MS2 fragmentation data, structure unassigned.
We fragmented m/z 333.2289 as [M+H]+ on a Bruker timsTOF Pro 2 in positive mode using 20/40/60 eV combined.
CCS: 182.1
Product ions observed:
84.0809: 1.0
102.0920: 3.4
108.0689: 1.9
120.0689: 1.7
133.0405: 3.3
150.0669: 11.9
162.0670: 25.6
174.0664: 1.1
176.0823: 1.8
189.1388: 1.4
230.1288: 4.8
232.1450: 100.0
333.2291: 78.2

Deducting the [M+H]+ adduct from the precursor gives 333.2289 - 1.0073 = 332.2216 Da.
With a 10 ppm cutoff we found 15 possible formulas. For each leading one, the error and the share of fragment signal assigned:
C18H28N4O2 +1.2 ppm, 100%
C13H29ClN8 +3.8 ppm, 96%
C16H33N2O3P -3.8 ppm, 96%
C17H33ClN2O2 -4.3 ppm, 95%
C16H27F3N4 +8.6 ppm, 95%
m/z 102.0920: C5H12NO+ (C18H28N4O2); unassigned (C13H29ClN8).
Best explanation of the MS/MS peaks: C18H28N4O2 (+1.2 ppm, RDBE 7).
Diagnostic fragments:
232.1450 C13H18N3O+, loss of C5H11NO
230.1288 C13H16N3O+, loss of C5H13NO
162.0670 C8H8N3O+, loss of C10H21NO
150.0669 C7H8N3O+, loss of C11H21NO
133.0405 C7H5N2O+, loss of C11H24N2O
102.0920 C5H12NO+, loss of C13H17N3O
Fragment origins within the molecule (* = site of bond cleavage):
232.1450 *C(=O)NCc1ccnc(N2CCCCCC2)c1
230.1288 *C(=O)NCc1ccnc(N2CCCCCC2)c1
133.0405 *C(=O)NCc1ccnc(*)c1
102.0920 *N(CCO)C1CC1
So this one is 1-{[2-(azepan-1-yl)pyridin-4-yl]methyl}-3-cyclopropyl-3-(2-hydroxyethyl)urea, C18H28N4O2, with SMILES O=C(NCc1ccnc(N2CCCCCC2)c1)N(CCO)C1CC1.
